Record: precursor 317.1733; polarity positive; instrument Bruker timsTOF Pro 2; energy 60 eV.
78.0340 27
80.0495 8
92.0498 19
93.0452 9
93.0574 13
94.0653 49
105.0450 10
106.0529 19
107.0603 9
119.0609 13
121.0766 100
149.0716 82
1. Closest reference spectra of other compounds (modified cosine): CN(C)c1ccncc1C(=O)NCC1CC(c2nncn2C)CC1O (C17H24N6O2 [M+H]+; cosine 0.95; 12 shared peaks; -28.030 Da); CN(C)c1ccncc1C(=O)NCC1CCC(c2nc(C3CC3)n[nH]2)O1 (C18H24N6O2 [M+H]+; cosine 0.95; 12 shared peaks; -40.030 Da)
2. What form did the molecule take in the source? [M+H]+
3. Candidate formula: C15H20N6O2
4. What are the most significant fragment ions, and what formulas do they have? 149.0716 C8H9N2O+, 121.0766 C7H9N2+, 119.0609 C7H7N2+, 106.0529 C6H6N2+, 105.0450 C6H5N2+, 93.0452 C5H5N2+, 92.0498 C6H6N+, 78.0340 C5H4N+
5. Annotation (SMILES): CN(C)c1ccncc1C(=O)NCC1CCOC1c1ncn[nH]1
